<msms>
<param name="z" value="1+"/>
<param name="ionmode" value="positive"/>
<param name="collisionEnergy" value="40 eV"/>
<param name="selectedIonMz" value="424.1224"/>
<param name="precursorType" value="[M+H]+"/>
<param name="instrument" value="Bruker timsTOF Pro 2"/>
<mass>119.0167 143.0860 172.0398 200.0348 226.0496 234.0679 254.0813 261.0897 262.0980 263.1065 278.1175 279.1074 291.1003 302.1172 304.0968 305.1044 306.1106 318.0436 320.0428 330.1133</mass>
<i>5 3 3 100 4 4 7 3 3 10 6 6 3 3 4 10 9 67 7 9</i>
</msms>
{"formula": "C23H21NO5S", "smiles": "CCc1ccc(C2c3c(oc4ccccc4c3=O)C(=O)N2C2CCS(=O)(=O)C2)cc1"}
